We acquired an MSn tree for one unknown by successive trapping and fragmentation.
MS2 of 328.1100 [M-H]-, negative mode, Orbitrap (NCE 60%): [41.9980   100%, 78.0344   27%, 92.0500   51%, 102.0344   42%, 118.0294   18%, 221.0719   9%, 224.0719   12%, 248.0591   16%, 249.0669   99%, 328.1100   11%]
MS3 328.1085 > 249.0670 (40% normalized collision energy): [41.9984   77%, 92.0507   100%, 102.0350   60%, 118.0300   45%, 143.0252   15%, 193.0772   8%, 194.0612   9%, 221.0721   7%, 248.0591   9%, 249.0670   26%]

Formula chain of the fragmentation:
C20H14N3O2- -(C5H5N)-> C15H9N2O2-
Formula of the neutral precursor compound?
C20H15N3O2
Propose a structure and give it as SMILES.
O=C(Nc1ccc(N2Cc3ccccc3C2=O)cc1)c1cccnc1
